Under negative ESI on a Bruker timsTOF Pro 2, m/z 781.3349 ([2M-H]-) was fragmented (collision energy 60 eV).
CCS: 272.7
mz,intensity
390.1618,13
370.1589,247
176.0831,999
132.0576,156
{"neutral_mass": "391.1707", "formula": "C20H23F2N3O3", "smiles": "CC1Cc2c(C(=O)NC3(c4ccc(F)cc4F)CCOCC3)n[nH]c2C(C)O1"}
